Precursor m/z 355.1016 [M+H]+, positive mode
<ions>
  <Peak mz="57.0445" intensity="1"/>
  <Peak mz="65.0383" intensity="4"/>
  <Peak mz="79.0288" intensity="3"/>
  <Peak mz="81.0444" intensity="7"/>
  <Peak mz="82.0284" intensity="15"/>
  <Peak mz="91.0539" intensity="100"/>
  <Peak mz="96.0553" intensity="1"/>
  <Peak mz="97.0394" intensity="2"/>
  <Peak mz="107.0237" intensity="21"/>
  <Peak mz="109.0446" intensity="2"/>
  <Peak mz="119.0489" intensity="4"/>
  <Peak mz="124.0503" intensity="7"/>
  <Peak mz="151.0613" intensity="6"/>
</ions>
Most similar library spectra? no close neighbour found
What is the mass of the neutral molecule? 354.0940
Possible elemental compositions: C16H17F2N2O3P (-0.5 ppm), C15H13F3N4O3 (+1.0 ppm), C9H19Cl2F3N6O (-1.8 ppm); 56 CHNOPSFCl formulas within 5 ppm
Best-fit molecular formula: C15H13F3N4O3
Which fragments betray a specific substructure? 91.0539 = benzyl/tropylium
Anyone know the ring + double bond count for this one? 10
Inferred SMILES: Cc1noc2ncnc(NC(CO)c3ccccc3OC(F)(F)F)c12
Which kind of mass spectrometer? Orbitrap ID-X
Energy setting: NCE 60%
